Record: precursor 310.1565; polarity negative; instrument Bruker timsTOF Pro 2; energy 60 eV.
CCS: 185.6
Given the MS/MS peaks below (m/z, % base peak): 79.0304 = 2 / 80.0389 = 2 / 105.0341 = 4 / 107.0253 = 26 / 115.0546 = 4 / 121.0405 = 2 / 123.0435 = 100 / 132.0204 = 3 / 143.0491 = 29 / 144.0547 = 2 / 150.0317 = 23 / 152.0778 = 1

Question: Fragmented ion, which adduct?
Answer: [M-H]-
Question: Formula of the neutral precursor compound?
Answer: C18H21N3O2
Question: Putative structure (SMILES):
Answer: Cn1cc(NC(=O)CC2CCCc3ccccc32)cc1C(N)=O
